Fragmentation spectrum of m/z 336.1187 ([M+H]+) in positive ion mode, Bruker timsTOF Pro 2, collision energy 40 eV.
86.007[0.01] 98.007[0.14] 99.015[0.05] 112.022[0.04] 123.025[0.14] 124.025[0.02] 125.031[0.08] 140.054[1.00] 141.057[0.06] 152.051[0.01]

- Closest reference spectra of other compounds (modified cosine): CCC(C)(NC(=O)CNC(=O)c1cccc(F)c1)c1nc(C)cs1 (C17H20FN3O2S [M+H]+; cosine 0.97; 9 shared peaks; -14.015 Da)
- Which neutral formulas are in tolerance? C16H18FN3O2S (+3.1 ppm), C8H23ClN5O5P (-3.3 ppm), C18H19ClFNO2 (+7.7 ppm), C9H15F2N9OS (+7.7 ppm), C21H18FNS (-8.9 ppm); 69 CHNOPSFCl formulas within 10 ppm
- Determine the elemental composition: C16H18FN3O2S
- Looking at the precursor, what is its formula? C16H19FN3O2S+
- Top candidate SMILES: CCC(C)(NC(=O)CNC(=O)c1cccc(F)c1)c1nccs1
